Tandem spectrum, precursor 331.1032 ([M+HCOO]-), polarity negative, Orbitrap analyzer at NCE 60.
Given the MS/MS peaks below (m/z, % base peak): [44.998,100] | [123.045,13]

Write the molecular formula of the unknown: C13H18O7
Annotation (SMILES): OCc1ccc(OC2OC(CO)C(O)C(O)C2O)cc1
What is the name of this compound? Gastrodin
